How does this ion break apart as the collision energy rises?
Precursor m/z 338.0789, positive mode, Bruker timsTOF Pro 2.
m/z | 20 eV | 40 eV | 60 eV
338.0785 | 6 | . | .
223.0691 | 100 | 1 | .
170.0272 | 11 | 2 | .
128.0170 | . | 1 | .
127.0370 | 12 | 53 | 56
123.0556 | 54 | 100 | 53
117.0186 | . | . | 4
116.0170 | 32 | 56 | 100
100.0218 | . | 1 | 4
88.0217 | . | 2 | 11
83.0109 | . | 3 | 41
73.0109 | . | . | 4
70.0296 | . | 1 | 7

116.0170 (C4H6NOS+) becomes the base peak at high energy, while 223.0691 (C8H10F3N2O2+) holds that role at low energy.
adduct: [M+H]+
fragments: 223.0691 C8H10F3N2O2+; 127.0370 C4H6F3O+; 123.0556 C6H7N2O+; 116.0170 C4H6NOS+; 88.0217 C3H6NS+; 83.0109 C2H2F3+
formula: C12H14F3N3O3S
name: 4-methyl-3-(2-{3-[1-(2,2,2-trifluoroethoxy)ethyl]-1,2,4-oxadiazol-5-yl}ethyl)-2,3-dihydro-1,3-thiazol-2-one
smiles: Cc1csc(=O)n1CCc1nc(C(C)OCC(F)(F)F)no1
